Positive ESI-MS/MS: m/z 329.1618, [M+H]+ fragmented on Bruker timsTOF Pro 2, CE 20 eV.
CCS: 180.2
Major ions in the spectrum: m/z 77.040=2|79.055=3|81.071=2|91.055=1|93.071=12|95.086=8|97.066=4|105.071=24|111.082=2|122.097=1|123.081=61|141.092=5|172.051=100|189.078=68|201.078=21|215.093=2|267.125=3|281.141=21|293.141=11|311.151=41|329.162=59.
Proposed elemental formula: C17H20N4O3
Elucidated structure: O=C(NC1CC(O)C12CCOCC2)c1cnn(-c2ccccc2)n1
